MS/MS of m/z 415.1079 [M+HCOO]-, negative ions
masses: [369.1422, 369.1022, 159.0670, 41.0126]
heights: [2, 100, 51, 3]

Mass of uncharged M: 370.1100. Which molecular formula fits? C18H18N4O3S. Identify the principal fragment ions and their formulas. 369.1022 C18H17N4O3S-; 159.0670 C8H7N4-. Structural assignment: CC(C)S(=O)(=O)c1ccccc1C(=O)Nc1cccc(-c2ncn[nH]2)c1. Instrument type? Orbitrap ID-X. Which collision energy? NCE 15%.
